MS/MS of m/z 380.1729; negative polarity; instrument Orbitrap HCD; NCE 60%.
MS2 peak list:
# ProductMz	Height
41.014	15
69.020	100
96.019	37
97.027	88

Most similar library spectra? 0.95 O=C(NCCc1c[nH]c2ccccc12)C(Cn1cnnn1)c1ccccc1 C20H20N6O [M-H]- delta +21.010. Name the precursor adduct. [M-H]-. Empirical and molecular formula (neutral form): C20H23N5O3. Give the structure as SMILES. COc1ccc(CCNC(=O)C(Cc2ccccc2)n2cnnn2)cc1OC.
